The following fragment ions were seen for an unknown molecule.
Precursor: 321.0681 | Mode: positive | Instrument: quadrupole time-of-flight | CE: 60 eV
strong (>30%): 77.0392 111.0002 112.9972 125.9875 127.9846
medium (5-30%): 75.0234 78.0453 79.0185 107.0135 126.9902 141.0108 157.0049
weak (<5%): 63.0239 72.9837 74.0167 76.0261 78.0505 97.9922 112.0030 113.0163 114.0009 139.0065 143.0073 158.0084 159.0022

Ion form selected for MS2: [M+H]+
What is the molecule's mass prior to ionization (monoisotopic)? 320.0598
Major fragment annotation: 141.0108 C7H6ClO+, 111.0002 C6H4Cl+, 77.0392 C6H5+, 75.0234 C6H3+, 74.0167 C6H2+
Propose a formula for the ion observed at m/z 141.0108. C7H6ClO+
Fragment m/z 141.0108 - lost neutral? C5H12N2O3S
Based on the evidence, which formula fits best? C12H17ClN2O4S
double_bond_equivalents: 5
Elucidated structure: O(C)c1ccc(S(=O)(=O)N(CC)CC(=O)NC)cc1Cl
